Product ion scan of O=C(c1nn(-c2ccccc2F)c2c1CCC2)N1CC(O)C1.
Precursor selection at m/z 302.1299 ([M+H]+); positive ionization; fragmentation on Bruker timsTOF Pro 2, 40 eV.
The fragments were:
large: [229.078]
medium: [135.049, 201.083]
CCS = 169.4
